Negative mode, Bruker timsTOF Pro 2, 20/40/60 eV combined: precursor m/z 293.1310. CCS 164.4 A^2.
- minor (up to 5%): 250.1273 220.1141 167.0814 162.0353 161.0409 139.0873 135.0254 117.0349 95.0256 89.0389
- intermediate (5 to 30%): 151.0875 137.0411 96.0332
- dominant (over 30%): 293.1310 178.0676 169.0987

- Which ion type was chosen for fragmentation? [M-H]-
- Which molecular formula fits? C15H19FN2O3
- Key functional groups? alcohol; urea; benzene ring; furan; aryl fluoride
- What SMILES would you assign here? CCC(CO)NC(=O)NC(C)c1cc2cccc(F)c2o1
